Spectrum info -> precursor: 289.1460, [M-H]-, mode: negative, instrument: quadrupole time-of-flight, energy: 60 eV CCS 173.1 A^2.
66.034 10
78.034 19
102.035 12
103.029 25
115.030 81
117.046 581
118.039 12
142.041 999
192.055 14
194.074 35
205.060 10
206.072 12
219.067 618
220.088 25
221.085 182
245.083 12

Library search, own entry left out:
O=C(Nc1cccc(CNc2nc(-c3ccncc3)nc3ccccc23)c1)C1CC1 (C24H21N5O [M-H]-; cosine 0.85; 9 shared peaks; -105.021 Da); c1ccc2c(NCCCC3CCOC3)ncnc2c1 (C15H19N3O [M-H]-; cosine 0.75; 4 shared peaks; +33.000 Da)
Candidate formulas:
C18H18N4 (+0.4 ppm), C10H22N6O2S (+2.7 ppm), C15H19FN4O (-3.5 ppm), C11H23N4O3P (+8.6 ppm); 20 CHNOPSFCl formulas within 10 ppm
What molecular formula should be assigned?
C18H18N4
Precursor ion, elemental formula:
C18H17N4-
Top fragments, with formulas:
221.085 C13H9N4-; 219.067 C13H7N4-; 142.041 C8H4N3-
Molecular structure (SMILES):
c1cncc(-c2nc(NC3CCCC3)c3ccccc3n2)c1
Can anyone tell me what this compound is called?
N-cyclopentyl-2-(pyridin-3-yl)quinazolin-4-amine
